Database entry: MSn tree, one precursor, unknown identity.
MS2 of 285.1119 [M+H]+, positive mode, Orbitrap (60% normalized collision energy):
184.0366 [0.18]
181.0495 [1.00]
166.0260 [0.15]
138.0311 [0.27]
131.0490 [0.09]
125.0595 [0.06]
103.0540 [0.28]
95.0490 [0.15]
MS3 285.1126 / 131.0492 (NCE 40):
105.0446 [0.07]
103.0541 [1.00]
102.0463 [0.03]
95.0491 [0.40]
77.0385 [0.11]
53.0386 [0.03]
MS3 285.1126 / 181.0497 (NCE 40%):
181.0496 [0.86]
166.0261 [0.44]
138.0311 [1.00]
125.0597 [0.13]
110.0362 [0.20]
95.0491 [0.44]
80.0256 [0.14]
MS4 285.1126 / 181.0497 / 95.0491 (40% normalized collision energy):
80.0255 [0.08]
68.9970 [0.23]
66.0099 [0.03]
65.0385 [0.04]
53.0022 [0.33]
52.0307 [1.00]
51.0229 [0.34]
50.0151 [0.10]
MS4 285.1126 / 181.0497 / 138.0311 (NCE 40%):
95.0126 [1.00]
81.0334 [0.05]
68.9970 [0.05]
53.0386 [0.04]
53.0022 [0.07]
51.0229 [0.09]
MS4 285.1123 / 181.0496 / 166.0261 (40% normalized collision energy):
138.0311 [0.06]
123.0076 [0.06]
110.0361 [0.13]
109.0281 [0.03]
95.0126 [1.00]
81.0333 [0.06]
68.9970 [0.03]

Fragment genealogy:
C17H17O4+, minus C8H10O3 gives C9H7O+
C17H17O4+, minus C8H8 gives C9H9O4+, minus C3H2O3 gives C6H7O+
C17H17O4+, minus C8H8 gives C9H9O4+, minus C2H3O gives C7H6O3+
C17H17O4+, minus C8H8 gives C9H9O4+, minus CH3 gives C8H6O4+
1. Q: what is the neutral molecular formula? C17H16O4
2. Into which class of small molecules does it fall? Chalcones and dihydrochalcones
3. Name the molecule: Flavokawain b
4. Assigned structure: COc1cc(O)c(C(=O)C=Cc2ccccc2)c(OC)c1
